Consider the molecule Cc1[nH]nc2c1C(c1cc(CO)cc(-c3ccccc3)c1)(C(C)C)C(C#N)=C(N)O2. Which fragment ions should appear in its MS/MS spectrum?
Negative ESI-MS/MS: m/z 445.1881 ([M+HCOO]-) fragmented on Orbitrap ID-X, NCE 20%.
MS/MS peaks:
399.181 100
65.014 25
